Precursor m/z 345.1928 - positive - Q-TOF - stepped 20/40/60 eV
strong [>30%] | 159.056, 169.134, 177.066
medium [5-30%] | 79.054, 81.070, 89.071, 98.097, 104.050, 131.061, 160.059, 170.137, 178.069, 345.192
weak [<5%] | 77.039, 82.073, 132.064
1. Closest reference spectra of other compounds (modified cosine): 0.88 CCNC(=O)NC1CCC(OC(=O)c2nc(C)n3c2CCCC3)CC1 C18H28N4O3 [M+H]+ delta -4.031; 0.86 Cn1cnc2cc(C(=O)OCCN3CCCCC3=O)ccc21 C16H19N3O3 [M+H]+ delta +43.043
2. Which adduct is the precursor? [M+H]+
3. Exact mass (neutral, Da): 344.1848
4. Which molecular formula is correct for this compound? C18H24N4O3
5. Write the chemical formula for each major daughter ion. 177.066 C9H9N2O2+, 169.134 C9H17N2O+, 159.056 C9H7N2O+
6. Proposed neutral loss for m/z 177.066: C9H16N2O
7. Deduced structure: CCNC(=O)NC1CCC(OC(=O)c2cn3ccc(C)cc3n2)CC1
